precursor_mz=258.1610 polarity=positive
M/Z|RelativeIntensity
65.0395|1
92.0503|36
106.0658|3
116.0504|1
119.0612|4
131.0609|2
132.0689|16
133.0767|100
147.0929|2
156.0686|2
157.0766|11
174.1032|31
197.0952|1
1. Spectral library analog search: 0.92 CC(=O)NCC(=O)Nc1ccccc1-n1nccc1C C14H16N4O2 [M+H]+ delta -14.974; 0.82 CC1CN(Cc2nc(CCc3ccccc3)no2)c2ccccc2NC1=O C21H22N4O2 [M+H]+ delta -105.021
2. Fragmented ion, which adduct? [M+H]+
3. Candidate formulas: C7H21ClFN7 (+2.4 ppm), C13H24NO2P (-2.9 ppm), C15H19N3O (+3.5 ppm), C9H21F2N3O3 (-5.3 ppm); 9 CHNOPSFCl formulas within 10 ppm
4. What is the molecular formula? C15H19N3O
5. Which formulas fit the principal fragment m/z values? 174.1032 C10H12N3+, 157.0766 C10H9N2+, 106.0658 C7H8N+, 92.0503 C6H6N+
6. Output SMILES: CCCCC(=O)Nc1ccccc1-n1ccc(C)n1
7. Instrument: Bruker timsTOF Pro 2
8. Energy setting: 40 eV
9. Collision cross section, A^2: 159.3
